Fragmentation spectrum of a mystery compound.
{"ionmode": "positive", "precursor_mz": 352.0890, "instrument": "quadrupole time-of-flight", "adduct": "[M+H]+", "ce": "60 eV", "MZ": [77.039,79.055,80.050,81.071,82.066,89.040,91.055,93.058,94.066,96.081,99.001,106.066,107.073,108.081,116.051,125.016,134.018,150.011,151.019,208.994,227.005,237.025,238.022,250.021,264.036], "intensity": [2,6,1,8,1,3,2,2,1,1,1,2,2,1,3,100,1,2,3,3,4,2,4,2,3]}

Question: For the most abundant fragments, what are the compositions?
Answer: 238.022 C10H9ClN3S+, 208.994 C9H6ClN2S+, 125.016 C7H6Cl+, 81.071 C6H9+, 79.055 C6H7+
Question: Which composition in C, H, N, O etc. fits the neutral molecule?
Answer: C16H18ClN3O2S
Question: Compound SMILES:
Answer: CC1CC(C(=O)O)CN(c2nnc(Cc3ccc(Cl)cc3)s2)C1
